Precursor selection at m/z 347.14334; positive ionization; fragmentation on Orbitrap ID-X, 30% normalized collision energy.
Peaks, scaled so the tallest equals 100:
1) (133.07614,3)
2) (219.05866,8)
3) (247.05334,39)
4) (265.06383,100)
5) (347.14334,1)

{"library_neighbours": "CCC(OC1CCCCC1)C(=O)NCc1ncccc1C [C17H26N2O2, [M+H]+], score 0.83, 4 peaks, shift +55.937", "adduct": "[M+H]+", "formula": "C18H22N2O3S", "smiles": "Cc1ccc(N=C2SC(CC(=O)O)C(=O)N2C2CCCCC2)cc1"}
